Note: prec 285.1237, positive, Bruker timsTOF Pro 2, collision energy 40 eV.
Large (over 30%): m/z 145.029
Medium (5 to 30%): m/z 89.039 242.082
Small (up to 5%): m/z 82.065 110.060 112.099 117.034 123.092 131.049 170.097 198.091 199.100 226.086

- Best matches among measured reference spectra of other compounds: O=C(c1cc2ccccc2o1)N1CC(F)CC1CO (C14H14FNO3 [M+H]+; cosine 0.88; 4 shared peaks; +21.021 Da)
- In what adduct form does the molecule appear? [M+H-CH3OH]+
- Candidate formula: C17H20N2O4
- Key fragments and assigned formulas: 242.082 C14H12NO3+, 226.086 C14H12NO2+, 199.100 C13H13NO+, 198.091 C13H12NO+, 145.029 C9H5O2+, 89.039 C7H5+, 82.065 C5H8N+
- Connectivity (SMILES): CNC(=O)C1(COC)CCCN1C(=O)c1cc2ccccc2o1
